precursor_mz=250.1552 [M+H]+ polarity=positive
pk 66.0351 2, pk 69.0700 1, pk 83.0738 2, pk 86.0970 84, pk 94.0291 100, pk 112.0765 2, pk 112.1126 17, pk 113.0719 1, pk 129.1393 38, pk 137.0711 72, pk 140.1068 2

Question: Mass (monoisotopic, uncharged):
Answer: 249.1477
Question: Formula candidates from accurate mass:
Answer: C13H19N3O2 (+0.8 ppm), C8H20ClN7 (+4.2 ppm), C11H24NO3P (-5.8 ppm), C12H24ClNO2 (-6.6 ppm); 5 CHNOPSFCl formulas within 10 ppm
Question: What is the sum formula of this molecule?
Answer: C13H19N3O2
Question: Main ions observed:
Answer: 137.0711 C7H9N2O+, 129.1393 C7H17N2+, 112.1126 C7H14N+, 94.0291 C5H4NO+, 86.0970 C5H12N+
Question: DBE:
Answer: 6
Question: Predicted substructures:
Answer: amide, lactam, piperazine
Question: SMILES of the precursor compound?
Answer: c1ccc(C(=O)N2CCNC(=O)C2(C)CCC)[nH]1
Question: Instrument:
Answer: Bruker timsTOF Pro 2
Question: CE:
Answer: 40 eV
Question: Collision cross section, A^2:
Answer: 155.5
